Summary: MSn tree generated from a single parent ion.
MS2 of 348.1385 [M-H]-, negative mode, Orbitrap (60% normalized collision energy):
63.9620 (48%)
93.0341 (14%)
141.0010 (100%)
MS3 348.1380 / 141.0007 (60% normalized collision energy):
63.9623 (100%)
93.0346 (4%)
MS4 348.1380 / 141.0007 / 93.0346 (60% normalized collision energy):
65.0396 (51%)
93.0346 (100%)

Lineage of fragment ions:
C17H22N3O3S-, minus C11H17N3O gives C6H5O2S-, minus OS gives C6H5O-
Elemental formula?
C17H23N3O3S
Output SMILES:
Cc1cc(NC(=O)CCCS(=O)(=O)c2ccccc2)n(C(C)C)n1
